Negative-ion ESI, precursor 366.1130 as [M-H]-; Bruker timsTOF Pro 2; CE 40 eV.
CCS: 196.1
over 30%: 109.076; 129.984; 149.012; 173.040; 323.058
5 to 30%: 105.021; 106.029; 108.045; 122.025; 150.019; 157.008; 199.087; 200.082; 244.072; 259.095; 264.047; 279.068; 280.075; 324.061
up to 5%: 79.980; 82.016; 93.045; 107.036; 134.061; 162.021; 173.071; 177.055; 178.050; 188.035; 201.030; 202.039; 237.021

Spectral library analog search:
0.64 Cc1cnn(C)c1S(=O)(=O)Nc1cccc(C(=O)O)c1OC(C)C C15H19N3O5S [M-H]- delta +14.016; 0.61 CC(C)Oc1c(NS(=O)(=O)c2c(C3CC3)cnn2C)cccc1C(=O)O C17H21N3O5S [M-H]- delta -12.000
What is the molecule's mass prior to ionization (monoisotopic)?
367.1202
Candidate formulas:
C16H21N3O5S (+0.2 ppm), C11H19ClF5N5O (+1.2 ppm), C20H13N7O (+5.8 ppm); 100 CHNOPSFCl formulas within 10 ppm
Neutral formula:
C16H21N3O5S
Give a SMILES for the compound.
CC(C)Oc1ccc(C(=O)O)cc1NS(=O)(=O)c1cnn(C(C)C)c1
